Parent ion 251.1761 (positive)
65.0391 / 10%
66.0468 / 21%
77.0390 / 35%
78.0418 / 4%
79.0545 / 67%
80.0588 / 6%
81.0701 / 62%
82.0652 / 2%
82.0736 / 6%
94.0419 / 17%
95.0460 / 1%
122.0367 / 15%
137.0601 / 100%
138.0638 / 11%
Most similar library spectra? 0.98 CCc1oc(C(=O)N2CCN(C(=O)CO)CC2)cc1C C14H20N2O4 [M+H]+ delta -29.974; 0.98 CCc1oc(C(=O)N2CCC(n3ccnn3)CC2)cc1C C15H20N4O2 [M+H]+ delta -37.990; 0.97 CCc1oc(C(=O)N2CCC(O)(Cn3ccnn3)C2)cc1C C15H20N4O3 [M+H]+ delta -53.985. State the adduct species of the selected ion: [M+H]+. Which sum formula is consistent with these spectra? C14H22N2O2. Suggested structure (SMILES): CCc1oc(C(=O)N2CCC(CNC)C2)cc1C. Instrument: Bruker timsTOF Pro 2. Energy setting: 60 eV. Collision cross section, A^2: 162.9.
